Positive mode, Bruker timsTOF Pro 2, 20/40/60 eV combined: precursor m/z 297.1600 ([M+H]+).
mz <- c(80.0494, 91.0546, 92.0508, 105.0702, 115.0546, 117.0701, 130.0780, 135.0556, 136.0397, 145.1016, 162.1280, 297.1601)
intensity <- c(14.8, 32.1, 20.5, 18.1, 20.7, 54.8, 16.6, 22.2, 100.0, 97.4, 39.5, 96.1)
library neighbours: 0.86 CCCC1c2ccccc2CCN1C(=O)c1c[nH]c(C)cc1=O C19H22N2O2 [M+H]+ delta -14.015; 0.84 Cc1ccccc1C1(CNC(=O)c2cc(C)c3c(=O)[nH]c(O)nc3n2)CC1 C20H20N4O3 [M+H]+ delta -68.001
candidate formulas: C10H22ClFN6O (-0.1 ppm), C9H22FN6O2P (+0.5 ppm), C18H20N2O2 (+0.8 ppm); 25 CHNOPSFCl formulas within 10 ppm
formula: C18H20N2O2
fragments: 145.1016 C11H13+; 136.0397 C7H6NO2+; 117.0701 C9H9+
smiles: CCC1c2ccccc2CCN1C(=O)c1c[nH]c(C)cc1=O
name: 5-(1-ethyl-1,2,3,4-tetrahydroisoquinoline-2-carbonyl)-2-methyl-1,4-dihydropyridin-4-one
